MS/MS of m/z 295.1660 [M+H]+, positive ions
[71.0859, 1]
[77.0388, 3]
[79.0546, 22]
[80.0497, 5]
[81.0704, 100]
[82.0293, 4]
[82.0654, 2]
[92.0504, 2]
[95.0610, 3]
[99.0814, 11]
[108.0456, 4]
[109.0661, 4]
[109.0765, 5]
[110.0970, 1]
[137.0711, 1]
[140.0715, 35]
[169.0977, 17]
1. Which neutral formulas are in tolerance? C15H22N2O4 (+2.6 ppm), C13H27O5P (-3.0 ppm), C13H24F2N2OS (+3.3 ppm); 22 CHNOPSFCl formulas within 10 ppm
2. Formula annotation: C15H22N2O4
3. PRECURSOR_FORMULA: C15H23N2O4+
4. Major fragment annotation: 169.0977 C8H13N2O2+; 140.0715 C7H10NO2+; 109.0765 C6H9N2+; 99.0814 C6H11O+; 82.0293 C4H4NO+; 81.0704 C6H9+; 80.0497 C5H6N+; 79.0546 C6H7+
5. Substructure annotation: amide, methoxy
6. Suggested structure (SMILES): C1(C)(C)CCC(C(=O)N2CC(c3cc(COC)on3)C2)O1
7. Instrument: Bruker timsTOF Pro 2
8. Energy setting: 40 eV
9. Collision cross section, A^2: 173.4
